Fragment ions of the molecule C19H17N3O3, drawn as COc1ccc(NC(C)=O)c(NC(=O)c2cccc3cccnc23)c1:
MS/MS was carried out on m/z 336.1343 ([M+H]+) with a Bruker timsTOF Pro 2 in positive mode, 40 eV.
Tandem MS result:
(128.050, 26) <C9H6N+>
(156.045, 100) <C10H6NO+>
(261.090, 11)
(276.113, 25) <C17H14N3O+>
